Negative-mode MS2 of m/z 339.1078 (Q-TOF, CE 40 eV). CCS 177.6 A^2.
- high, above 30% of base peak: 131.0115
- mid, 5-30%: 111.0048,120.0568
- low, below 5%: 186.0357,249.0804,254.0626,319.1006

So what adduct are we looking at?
[M-H]-
Formulas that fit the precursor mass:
C15H15F3N4O2 (+1.1 ppm), C7H20ClF3N8S (-6.3 ppm), C9H20ClF3N4O4 (+7.5 ppm); 77 CHNOPSFCl formulas within 10 ppm
Elemental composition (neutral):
C15H15F3N4O2
What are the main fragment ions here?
319.1006 C15H13F2N4O2-, 131.0115 C6H2F3-, 120.0568 C6H6N3-, 111.0048 C6HF2-
Connectivity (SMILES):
CN(CC1OCCC1c1ncn[nH]1)C(=O)c1ccc(F)c(F)c1F
